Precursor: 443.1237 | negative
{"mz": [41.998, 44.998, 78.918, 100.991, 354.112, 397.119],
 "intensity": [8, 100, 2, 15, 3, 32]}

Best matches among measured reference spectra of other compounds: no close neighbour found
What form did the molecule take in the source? [M+HCOO]-
Chemical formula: C19H19ClN6O2
Characteristic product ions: 41.998 = cyanate
IHD? 13
Groups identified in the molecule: amide, benzene ring, pyrazole, aryl chloride
In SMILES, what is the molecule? Cn1ncc2c1CCN(C(=O)c1ccc(Cn3cc(Cl)cn3)cc1)C2C(N)=O
MS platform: Orbitrap ID-X
Collision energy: stepped or merged NCE 15/20/60
